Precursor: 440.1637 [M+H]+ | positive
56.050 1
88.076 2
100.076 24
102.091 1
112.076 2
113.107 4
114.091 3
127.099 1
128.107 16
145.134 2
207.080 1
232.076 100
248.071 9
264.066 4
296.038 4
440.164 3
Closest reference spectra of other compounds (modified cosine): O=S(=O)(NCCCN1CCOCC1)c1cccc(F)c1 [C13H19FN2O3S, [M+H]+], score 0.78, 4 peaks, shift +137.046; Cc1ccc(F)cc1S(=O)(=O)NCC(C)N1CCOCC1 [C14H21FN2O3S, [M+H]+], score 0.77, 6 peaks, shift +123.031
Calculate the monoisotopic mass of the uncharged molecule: 439.1566
Possible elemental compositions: C13H29ClF2N5O5P (+0.3 ppm), C23H25N3O4S (-0.4 ppm), C14H25F4N3O8 (-3.1 ppm), C13H26ClF4N7OS (+4.6 ppm); 100 CHNOPSFCl formulas within 5 ppm
Formula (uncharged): C23H25N3O4S
Which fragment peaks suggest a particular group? 100.076 = methylene-morpholinium
Connectivity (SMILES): O=c1[nH]c2c(c3ccccc13)Cc1cc(S(=O)(=O)NCCCN3CCOCC3)ccc1-2
Instrument: Orbitrap ID-X
Which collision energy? NCE 45%
